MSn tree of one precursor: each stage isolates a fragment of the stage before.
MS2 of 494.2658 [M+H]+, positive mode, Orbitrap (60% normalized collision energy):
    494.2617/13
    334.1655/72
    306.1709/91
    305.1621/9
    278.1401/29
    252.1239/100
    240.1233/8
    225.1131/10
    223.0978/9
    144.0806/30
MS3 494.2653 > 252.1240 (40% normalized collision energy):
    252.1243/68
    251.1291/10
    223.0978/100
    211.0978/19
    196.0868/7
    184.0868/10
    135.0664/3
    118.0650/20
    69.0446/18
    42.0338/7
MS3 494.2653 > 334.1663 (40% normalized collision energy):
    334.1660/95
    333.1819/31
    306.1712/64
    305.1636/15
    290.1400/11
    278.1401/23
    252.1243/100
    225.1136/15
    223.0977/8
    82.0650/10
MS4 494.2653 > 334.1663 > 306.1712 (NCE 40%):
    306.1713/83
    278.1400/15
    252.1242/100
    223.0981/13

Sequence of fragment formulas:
C29H32N7O+ -(C15H18N2O)-> C14H14N5+
C29H32N7O+ -(C10H12N2)-> C19H20N5O+ -(CO)-> C18H20N5+
FORMULA	C29H31N7O
SMILES	c12nn(-c3ccccc3)c(C)c1c(C)nnc2N1CCC(C(=O)NCCc2c[nH]c3ccccc23)CC1
NAME	1-{3,4-DIMETHYL-2-PHENYL-2H-PYRAZOLO[3,4-D]PYRIDAZIN-7-YL}-N-[2-(1H-INDOL-3-YL)ETHYL]PIPERIDINE-4-CARBOXAMIDE
